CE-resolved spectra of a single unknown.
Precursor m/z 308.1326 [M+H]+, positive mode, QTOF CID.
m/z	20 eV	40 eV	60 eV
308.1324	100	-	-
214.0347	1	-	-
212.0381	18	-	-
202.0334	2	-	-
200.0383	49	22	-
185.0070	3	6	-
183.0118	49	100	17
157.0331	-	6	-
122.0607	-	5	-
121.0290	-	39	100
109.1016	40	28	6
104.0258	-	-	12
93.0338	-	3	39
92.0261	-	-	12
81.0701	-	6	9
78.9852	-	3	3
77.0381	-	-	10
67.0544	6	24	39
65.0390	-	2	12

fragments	212.0381 C9H10NO3S+; 200.0383 C8H10NO3S+; 183.0118 C8H7O3S+; 109.1016 C8H13+; 104.0258 C7H4O+; 93.0338 C6H5O+; 92.0261 C6H4O+; 77.0381 C6H5+
formula	C16H21NO3S
smiles	CS(=O)(=O)c1ccc(C(=O)NCCC2=CCCCC2)cc1
